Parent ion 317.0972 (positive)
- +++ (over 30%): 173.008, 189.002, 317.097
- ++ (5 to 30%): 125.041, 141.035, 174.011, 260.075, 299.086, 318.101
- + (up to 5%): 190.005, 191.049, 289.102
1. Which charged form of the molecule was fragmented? [M+H]+
2. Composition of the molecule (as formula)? C13H17FN2O4S
3. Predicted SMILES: COc1ccc(S(=O)(=O)NC2C(=O)NCC2(C)C)cc1F
4. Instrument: Bruker timsTOF Pro 2
5. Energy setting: 20 eV
6. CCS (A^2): 169.4
